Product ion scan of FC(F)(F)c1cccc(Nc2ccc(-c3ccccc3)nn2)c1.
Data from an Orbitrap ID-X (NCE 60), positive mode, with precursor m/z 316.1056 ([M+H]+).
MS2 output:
strong (>30%): 316.106 223.048 155.060 95.049 145.026 276.093 196.037 128.049 193.057
medium (5-30%): 296.100 173.032 105.045 173.051 128.062 145.076 246.103
